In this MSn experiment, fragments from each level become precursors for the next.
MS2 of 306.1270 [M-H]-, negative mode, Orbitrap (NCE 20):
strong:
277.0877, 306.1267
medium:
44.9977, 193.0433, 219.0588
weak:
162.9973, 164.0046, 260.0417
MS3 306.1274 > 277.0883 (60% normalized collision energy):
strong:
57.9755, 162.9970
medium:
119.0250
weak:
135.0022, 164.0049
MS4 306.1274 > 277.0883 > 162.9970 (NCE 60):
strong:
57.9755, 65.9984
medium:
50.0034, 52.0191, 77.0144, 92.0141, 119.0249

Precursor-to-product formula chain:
C15H20N3O2S- -(C2H5)-> C13H15N3O2S- -(C6H12NO)-> C7H3N2OS-
1. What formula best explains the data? C15H21N3O2S
2. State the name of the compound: Fabomotizole
3. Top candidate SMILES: CCOc1ccc2nc(SCCN3CCOCC3)[nH]c2c1
